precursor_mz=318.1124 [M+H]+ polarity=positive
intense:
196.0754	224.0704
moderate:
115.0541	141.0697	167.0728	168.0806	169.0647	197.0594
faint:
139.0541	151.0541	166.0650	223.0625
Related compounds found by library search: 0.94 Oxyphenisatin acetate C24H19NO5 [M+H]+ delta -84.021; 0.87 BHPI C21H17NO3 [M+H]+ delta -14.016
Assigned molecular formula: C20H15NO3
Elemental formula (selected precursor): C20H16NO3+
What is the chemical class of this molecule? Organoheterocyclic compounds > Indoles and derivatives > Indolines
What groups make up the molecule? lactam, phenol, benzene ring
Structure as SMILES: O=C1Nc2ccccc2C1(c1ccc(O)cc1)c1ccc(O)cc1
What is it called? Oxyphenisatin
MS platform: Orbitrap ID-X, MSn scans merged into one pseudo-MS2
Energy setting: stepped or merged NCE 15/20/40/60
